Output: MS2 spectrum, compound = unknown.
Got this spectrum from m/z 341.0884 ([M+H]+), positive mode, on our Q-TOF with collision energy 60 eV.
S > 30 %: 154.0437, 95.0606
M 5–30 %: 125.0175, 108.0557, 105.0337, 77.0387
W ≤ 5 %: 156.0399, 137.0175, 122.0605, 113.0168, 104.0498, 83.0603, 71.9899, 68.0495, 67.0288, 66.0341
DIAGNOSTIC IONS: 77.0387 = phenyl
FORMULA: C14H14F2N4O2S
RDBE: 9
SMILES: Cc1cc(N)nc(SCC(=O)Nc2ccc(OC(F)F)cc2)n1
